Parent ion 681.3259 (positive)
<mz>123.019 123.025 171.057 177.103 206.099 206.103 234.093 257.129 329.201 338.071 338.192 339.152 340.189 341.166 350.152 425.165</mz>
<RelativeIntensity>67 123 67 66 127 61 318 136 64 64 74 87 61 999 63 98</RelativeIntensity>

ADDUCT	[2M+H]+
FORMULA	C20H21FN2O2
SMILES	Cc1cccc(NC(=O)C2CCN(C(=O)c3ccc(F)cc3)CC2)c1
INSTRUMENT	Bruker timsTOF Pro 2
COLLISION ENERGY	stepped 20/40/60 eV
CCS	257.6
